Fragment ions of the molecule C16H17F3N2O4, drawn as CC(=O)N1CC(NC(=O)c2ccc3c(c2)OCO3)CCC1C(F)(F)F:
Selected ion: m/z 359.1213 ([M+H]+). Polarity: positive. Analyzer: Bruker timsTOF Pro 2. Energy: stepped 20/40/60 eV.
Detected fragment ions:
Big peaks [>30%]	149.024
Mid-size peaks [5-30%]	121.029 [C7H5O2+] 317.112 [C14H16F3N2O3+] 359.123 [C16H18F3N2O4+]
Small peaks [<5%]	152.069 [C6H9F3N+]
CCS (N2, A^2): 176.0
